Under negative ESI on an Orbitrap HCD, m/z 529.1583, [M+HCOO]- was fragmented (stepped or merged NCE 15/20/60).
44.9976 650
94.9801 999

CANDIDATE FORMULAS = C24H28N4O3S2 (-0.4 ppm), C23H36Cl2F2S2 (-0.5 ppm), C23H28Cl2F2N4O (-1.5 ppm); 182 CHNOPSFCl formulas within 5 ppm
FORMULA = C24H28N4O3S2
PRECURSOR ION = C25H29N4O5S2-
SMILES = Cc1ccc(C)c2sc(N3CCN(C(=O)c4ccc(S(=O)(=O)N5CCCC5)cc4)CC3)nc12
